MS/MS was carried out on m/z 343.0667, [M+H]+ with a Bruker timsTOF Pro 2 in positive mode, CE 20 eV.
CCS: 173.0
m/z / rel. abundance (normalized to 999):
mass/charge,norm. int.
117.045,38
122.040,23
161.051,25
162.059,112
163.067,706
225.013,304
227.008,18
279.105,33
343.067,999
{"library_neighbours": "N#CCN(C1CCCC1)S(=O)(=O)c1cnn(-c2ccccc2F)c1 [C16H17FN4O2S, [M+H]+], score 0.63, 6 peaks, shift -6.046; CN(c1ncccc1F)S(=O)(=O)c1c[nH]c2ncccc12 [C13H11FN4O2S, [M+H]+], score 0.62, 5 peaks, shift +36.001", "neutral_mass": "342.0587", "candidate_formulas": "C15H18O5S2 (-0.4 ppm), C16H11FN4O2S (+2.2 ppm), C10H11ClF4N6O (-7.2 ppm), C13H7FN8O3 (-9.0 ppm); 126 CHNOPSFCl formulas within 10 ppm", "formula": "C16H11FN4O2S", "fragments": "225.013 C9H6FN2O2S+, 163.067 C9H8FN2+, 117.045 C7H5N2+", "smiles": "N#Cc1ccccc1NS(=O)(=O)c1cnn(-c2ccccc2F)c1"}
